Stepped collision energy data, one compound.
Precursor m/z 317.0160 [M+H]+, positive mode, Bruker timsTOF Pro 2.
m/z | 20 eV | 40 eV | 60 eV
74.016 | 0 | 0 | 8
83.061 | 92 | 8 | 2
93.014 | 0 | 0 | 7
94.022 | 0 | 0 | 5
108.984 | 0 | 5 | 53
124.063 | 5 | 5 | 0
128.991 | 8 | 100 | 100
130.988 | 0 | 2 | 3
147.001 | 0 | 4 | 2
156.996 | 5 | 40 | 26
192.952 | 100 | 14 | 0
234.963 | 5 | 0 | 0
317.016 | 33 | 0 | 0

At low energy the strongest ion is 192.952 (C6H3ClFO2S+), but at high energy 128.991 (C6H3ClF+) outgrows it.
Which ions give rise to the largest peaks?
192.952 C6H3ClFO2S+; 128.991 C6H3ClF+; 108.984 C6H2Cl+; 83.061 C4H7N2+
Formula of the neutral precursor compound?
C12H10ClFN2O3S
Candidate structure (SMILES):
O=S(=O)(Cc1nc(C2CC2)no1)c1ccc(F)c(Cl)c1
